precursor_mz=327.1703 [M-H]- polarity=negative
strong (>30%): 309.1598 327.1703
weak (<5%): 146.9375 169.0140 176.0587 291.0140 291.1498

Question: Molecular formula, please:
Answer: C19H24N2O3
Question: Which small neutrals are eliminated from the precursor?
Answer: H2O (water) to 309.1598
Question: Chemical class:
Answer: Benzene and substituted derivatives / Benzoic acids and derivatives
Question: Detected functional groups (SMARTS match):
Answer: amide; phenol; alcohol; secondary amine; benzene ring
Question: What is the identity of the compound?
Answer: labetalol
Question: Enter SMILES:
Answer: C(C)(CCc1ccccc1)NCC(O)c1ccc(O)c(C(N)=O)c1
Question: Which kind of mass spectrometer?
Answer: Orbitrap ID-X
Question: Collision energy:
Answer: 20% (normalized)
